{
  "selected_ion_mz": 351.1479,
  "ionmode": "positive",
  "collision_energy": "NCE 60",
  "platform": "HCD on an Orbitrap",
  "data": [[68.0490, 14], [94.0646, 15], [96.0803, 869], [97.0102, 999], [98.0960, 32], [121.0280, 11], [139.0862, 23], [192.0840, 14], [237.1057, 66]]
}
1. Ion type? [M+H]+
2. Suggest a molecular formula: C16H22N4O3S
3. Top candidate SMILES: COCc1noc(C2CCCCN2CC(=O)NCc2cccs2)n1
